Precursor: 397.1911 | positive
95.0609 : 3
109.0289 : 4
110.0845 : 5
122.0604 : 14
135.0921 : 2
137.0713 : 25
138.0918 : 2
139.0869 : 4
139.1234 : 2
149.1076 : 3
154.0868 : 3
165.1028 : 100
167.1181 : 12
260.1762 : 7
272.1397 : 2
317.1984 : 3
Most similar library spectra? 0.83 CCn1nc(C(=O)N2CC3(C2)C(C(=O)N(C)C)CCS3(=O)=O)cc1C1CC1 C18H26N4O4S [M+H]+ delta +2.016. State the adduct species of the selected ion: [M+H]+. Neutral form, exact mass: 396.1831. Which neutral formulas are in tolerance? C18H28N4O4S (+1.8 ppm), C21H24F4N2O (+3.4 ppm), C21H30FO4P (-6.9 ppm); 91 CHNOPSFCl formulas within 10 ppm. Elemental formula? C18H28N4O4S. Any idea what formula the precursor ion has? C18H29N4O4S+. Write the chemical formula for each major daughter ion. 260.1762 C15H22N3O+; 167.1181 C9H15N2O+; 165.1028 C9H13N2O+; 139.0869 C7H11N2O+; 137.0713 C7H9N2O+; 122.0604 C7H8NO+; 110.0845 C6H10N2+; 95.0609 C5H7N2+. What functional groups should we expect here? amide, sulfone, pyrazole. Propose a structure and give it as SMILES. CCn1nc(C(C)C)cc1C(=O)N1CC2(C1)C(C(=O)N(C)C)CCS2(=O)=O. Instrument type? Bruker timsTOF Pro 2. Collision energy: 40 eV. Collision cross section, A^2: 198.0.
